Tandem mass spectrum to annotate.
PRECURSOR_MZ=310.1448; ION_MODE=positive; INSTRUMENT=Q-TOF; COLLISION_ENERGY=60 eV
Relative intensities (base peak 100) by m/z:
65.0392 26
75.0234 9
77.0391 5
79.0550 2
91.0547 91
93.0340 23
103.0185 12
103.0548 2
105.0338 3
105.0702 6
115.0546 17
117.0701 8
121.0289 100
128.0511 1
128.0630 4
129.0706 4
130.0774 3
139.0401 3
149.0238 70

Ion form [M+H]+; neutral M computed as 310.1448 - 1.0073 = 309.1375.
At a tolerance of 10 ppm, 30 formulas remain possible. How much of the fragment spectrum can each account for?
C16H20FNO4 -0.4 ppm, 100%
C12H19N7OS +1.1 ppm, 100%
C19H19NO3 +3.3 ppm, 100%
C16H23NO3S -7.6 ppm, 100%
Candidate C19H19NO3 preferred (+3.3 ppm, RDBE 11); candidates such as C16H20FNO4 achieve the same coverage only with more heteroatom kinds.
Taking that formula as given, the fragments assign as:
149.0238 C8H5O3+, loss of C11H15N
121.0289 C7H5O2+, loss of C12H15NO
117.0701 C9H9+, loss of C10H11NO3
115.0546 C9H7+, loss of C10H13NO3
103.0185 C7H3O+, loss of C12H17NO2
93.0340 C6H5O+, loss of C13H15NO2
91.0547 C7H7+, loss of C12H13NO3; benzyl/tropylium
75.0234 C6H3+, loss of C13H17NO3
65.0392 C5H5+, loss of C14H15NO3
Best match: 4-(3-phenylpiperidine-1-carbonyl)benzoic acid (C19H19NO3), SMILES O=C(O)c1ccc(C(=O)N2CCCC(c3ccccc3)C2)cc1
